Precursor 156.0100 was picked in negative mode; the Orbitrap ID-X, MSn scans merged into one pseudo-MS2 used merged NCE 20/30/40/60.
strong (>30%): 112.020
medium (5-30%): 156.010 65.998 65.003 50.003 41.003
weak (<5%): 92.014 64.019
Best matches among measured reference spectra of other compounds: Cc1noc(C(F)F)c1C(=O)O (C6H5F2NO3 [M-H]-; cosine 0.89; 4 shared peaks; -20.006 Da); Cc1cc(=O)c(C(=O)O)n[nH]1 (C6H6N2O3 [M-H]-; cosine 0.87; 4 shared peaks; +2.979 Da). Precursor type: [M-H]-. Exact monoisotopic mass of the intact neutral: 157.0175. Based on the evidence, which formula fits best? C6H4FNO3. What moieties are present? carboxylic acid; pyridine; aryl fluoride. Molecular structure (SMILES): O=C(O)c1c[nH]cc(F)c1=O.
